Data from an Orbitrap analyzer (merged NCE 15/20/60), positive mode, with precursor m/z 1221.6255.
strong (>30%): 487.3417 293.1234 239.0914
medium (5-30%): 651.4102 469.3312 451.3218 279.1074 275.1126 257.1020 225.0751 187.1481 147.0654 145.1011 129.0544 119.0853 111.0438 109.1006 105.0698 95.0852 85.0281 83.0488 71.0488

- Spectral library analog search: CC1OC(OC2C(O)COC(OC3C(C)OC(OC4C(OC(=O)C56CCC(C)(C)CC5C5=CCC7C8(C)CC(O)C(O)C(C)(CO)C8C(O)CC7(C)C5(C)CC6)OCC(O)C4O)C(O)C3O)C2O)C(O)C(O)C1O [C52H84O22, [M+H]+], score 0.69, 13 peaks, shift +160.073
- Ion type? [M+H]+
- What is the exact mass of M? 1220.6190
- What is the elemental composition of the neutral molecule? C59H96O26
- Into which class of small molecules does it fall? Lipids and lipid-like molecules > Prenol lipids > Terpene glycosides
- Molecular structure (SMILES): CC1OC(OC2C(O)COC(OC3C(C)OC(OC4C(OC(=O)C56CCC(C)(C)CC5C5=CCC7C8(C)CC(O)C(OC9OC(C)C(O)C(O)C9O)C(C)(CO)C8CCC7(C)C5(C)CC6O)OC(C)C(O)C4O)C(O)C3O)C2O)C(O)C(O)C1O
- Typical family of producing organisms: Asteraceae
